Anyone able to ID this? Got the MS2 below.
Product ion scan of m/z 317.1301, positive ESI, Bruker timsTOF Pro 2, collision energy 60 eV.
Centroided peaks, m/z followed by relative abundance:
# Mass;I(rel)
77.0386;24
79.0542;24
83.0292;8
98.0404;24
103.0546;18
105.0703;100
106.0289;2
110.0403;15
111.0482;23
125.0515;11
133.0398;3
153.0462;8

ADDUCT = [M+H]+
FORMULA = C17H17FN2O3
GROUPS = amide; methoxy; carbamate; benzene ring; aryl fluoride
NAME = methyl N-{2-fluoro-5-[2-(4-methylphenyl)acetamido]phenyl}carbamate
SMILES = Cc1ccc(CC(=O)Nc2ccc(F)c(NC(=O)OC)c2)cc1
